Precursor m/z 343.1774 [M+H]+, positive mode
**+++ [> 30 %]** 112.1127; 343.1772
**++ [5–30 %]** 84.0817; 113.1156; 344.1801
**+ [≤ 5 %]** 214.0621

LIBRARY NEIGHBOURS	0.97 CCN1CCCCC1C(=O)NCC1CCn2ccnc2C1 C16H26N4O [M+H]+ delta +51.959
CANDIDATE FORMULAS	C18H22N4O3 (+2.7 ppm), C15H26N4O3S (-7.1 ppm), C12H27ClN4O5 (+9.1 ppm); 47 CHNOPSFCl formulas within 10 ppm
FORMULA	C18H22N4O3
DIAGNOSTIC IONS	84.0817 = tetrahydropyridinium (piperidine type)
RDBE	10
SMILES	CCN1CCC(n2nccc2NC(=O)c2cccc(C(=O)O)c2)CC1
INSTRUMENT	Bruker timsTOF Pro 2
COLLISION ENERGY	20/40/60 eV combined
CCS	187.1
